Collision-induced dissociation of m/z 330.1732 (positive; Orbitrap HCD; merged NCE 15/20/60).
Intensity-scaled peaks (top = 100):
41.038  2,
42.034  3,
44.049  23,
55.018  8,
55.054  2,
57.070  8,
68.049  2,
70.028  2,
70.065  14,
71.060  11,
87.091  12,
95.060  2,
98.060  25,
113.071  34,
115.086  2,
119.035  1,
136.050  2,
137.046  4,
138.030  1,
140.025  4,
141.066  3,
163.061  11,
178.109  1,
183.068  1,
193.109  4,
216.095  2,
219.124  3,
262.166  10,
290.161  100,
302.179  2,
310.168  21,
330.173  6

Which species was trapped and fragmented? [M+H]+
Looking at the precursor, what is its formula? C14H22F2N5O2+
Deduce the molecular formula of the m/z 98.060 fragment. C5H8NO+
Product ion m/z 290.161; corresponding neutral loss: F2H2
Best-fit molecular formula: C14H21F2N5O2
Anyone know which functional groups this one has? lactam, urea, piperazine, pyrazole
Proposed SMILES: CC(C)Cn1ncc(NC(=O)N2CCNC(=O)C2C)c1C(F)F
